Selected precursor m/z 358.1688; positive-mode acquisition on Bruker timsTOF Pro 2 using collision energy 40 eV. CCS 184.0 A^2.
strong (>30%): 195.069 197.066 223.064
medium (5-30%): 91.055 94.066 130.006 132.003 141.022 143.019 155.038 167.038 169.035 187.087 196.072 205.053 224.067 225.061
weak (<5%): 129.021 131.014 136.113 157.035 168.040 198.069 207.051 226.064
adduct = [M+H]+
neutral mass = 357.1608
precursor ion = C20H25ClN3O+
fragments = 223.064 C11H12ClN2O+, 195.069 C10H12ClN2+, 91.055 C7H7+
diagnostic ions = 91.055 = benzyl/tropylium
formula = C20H24ClN3O
rdbe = 10
groups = amide; aniline nitrogen; benzene ring; pyridine; piperidine; aryl chloride
smiles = CCN(Cc1ccccc1)C(=O)C1CCCN(c2ncccc2Cl)C1
